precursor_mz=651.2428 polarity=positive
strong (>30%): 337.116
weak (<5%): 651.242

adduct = [2M+Na]+
formula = C17H18N2O4
fragments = 337.116 C17H18N2NaO4+
instrument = Bruker timsTOF Pro 2
collision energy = 20 eV
ccs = 263.7
